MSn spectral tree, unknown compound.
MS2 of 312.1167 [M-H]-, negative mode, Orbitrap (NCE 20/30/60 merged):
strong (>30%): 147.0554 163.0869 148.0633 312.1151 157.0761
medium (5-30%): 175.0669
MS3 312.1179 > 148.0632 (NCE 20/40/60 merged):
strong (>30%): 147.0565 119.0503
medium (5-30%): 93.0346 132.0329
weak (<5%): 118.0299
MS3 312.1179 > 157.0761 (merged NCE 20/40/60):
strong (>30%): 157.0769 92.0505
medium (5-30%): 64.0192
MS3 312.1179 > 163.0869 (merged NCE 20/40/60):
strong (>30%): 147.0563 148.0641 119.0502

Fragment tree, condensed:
C17H18N3OS- -(C9H10NS)-> C8H8N2O-
C17H18N3OS- -(C8H7NS)-> C9H11N2O-
Identify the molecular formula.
C17H19N3OS
In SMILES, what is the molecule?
COc1ccc(C(C)=NNC(=S)Nc2cccc(C)c2)cc1
